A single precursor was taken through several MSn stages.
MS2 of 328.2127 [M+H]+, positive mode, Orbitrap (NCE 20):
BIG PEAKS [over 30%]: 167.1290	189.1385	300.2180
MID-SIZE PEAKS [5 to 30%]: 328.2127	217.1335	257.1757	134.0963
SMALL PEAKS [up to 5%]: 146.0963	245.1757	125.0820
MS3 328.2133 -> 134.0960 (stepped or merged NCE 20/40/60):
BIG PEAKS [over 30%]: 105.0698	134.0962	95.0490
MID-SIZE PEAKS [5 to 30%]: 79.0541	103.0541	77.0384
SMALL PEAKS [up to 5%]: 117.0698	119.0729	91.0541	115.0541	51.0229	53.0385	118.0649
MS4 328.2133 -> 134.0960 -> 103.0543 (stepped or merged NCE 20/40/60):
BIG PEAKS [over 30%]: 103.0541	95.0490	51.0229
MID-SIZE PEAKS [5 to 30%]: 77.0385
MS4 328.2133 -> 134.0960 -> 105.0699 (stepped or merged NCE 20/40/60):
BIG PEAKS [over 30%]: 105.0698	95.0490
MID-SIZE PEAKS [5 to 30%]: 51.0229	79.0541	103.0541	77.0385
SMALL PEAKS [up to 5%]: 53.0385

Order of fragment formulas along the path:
C18H26N5O+ -(C9H14N4O)-> C9H12N+ -(CH5N)-> C8H7+
C18H26N5O+ -(C9H14N4O)-> C9H12N+ -(CH3N)-> C8H9+
- Provide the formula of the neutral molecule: C18H25N5O
- Which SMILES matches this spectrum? N1(Cc2ncnn2C(C)C)CCCNC(=O)C1Cc1ccccc1
